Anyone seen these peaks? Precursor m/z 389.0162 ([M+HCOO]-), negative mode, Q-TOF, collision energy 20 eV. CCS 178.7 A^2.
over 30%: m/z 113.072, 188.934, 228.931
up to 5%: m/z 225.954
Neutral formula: C13H14BrFN2O3. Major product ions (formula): 228.931 C8H3BrFO2-; 113.072 C5H9N2O-. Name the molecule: 1-[2-(4-bromo-2-fluorophenoxy)acetyl]pyrrolidine-3-carboxamide. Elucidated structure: NC(=O)C1CCN(C(=O)COc2ccc(Br)cc2F)C1.
